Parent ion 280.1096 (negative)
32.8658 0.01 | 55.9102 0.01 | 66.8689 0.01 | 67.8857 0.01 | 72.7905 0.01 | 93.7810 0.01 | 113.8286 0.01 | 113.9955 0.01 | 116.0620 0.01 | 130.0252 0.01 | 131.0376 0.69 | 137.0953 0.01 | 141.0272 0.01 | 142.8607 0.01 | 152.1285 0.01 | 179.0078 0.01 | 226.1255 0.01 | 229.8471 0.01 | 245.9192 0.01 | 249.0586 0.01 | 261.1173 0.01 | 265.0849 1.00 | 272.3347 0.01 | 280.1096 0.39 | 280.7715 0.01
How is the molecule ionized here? [M-H]-
exact_mass_neutral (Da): 281.1164
Possible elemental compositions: C16H15N3O2 (+1.6 ppm), C8H16F5N3O2 (+2.2 ppm), C9H12FN9O (+7.1 ppm), C12H21ClFNO3 (-9.0 ppm); 21 CHNOPSFCl formulas within 10 ppm
Give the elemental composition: C16H15N3O2
Calculated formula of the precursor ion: C16H14N3O2-
Give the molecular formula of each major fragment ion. 265.0849 C15H11N3O2-, 131.0376 C8H5NO-
Which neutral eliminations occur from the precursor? CH3 (a methyl radical) to 265.0849
List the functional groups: amide, methoxy, benzene ring, pyridine, indole
Best-matching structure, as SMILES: COc1ccc2cc(C(=O)NCc3cccnc3)[nH]c2c1
Assigned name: 6-methoxy-N-[(pyridin-3-yl)methyl]-1H-indole-2-carboxamide
Instrument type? Bruker timsTOF Pro 2
Energy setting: 20/40/60 eV combined
CCS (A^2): 180.9
